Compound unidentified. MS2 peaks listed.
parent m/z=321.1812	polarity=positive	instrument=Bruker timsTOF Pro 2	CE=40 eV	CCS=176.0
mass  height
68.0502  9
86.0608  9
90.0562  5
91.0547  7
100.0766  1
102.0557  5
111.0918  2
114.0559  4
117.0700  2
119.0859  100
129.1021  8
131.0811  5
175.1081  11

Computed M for [M+H]+: 321.1812 - 1.0073 = 320.1739
26 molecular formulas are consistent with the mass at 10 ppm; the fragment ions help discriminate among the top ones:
C17H24N2O4 +1.0 ppm, 100%
C10H24N8O2S -1.2 ppm, 99%
C11H25N6O3P +4.2 ppm, 99%
C13H20N8O2 +9.4 ppm, 100%
Candidates C17H24N2O4 and C13H20N8O2 explain the spectrum equally; C17H24N2O4 is correct (+1.0 ppm, RDBE 7).
Working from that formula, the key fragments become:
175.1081 C7H15N2O3+, loss of C10H10O
131.0811 C5H11N2O2+, loss of C12H14O2
129.1021 C6H13N2O+, loss of C11H12O3
119.0859 C9H11+, loss of C8H14N2O4
102.0557 C4H8NO2+, loss of C13H17NO2
91.0547 C7H7+, loss of C10H18N2O4; benzyl/tropylium
90.0562 C3H8NO2+, loss of C14H17NO2
86.0608 C4H8NO+, loss of C13H17NO3
68.0502 C4H6N+, loss of C13H19NO4
Fragment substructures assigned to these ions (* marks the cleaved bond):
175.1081 *N1CC(O)C(N(C)CC(=O)O)C1
129.1021 *CN(C)C1CN(*)CC1O
119.0859 *Cc1cc(C)ccc1C
102.0557 *C(*)N(C)CC(=O)O
With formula C17H24N2O4, the structure that explains the spectrum is Cc1ccc(C)c(CC(=O)N2CC(O)C(N(C)CC(=O)O)C2)c1.
